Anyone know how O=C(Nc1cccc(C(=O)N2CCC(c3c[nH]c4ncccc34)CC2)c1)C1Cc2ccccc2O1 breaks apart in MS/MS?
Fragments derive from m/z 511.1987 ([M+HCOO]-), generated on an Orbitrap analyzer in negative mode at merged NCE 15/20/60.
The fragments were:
319.1561	999	C19H19N4O-
143.0609	767	C9H7N2-
465.1931	582	C28H25N4O3-
119.0497	124	C8H7O-
171.0922	62	C11H11N2-
198.1030	33	C12H12N3-
161.0714	26	C9H9N2O-
135.0558	22	C7H7N2O-
117.0453	20	C7H5N2-
